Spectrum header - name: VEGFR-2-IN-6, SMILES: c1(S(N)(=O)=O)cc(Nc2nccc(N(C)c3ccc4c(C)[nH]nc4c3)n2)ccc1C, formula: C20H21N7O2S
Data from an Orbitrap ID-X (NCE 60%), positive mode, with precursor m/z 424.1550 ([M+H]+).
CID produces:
184.0872   581 <C11H10N3+>
186.1025   215 <C11H12N3+>
196.0872   343 <C12H10N3+>
197.0952   264
287.1174   276
299.1299   274
300.1366   408
302.1411   358
315.1612   299
327.1364   818 <C19H15N6+>
328.1441   999 <C19H16N6+>
343.1675   955 <C20H19N6+>
